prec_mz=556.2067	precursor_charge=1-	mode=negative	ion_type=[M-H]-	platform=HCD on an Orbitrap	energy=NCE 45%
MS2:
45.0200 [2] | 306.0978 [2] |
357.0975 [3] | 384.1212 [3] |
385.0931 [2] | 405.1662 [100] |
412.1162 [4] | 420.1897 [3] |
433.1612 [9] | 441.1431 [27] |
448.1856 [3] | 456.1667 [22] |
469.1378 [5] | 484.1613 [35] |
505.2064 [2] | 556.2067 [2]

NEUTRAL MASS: 557.2153
FRAGMENTS: 469.1378 C22H22ClN6O4-; 441.1431 C21H22ClN6O3-; 433.1612 C22H21N6O4-
FORMULA: C26H32ClN7O5
RDBE: 14
GROUPS: amide; methoxy; aniline nitrogen; benzene ring; pyridine; piperidine; pyrimidine
SMILES: CNC(=O)COc1cc2cc(Nc3nc(N4CCC(C(=O)N(C)C)CC4)ncc3Cl)cc(OC)c2n(C)c1=O
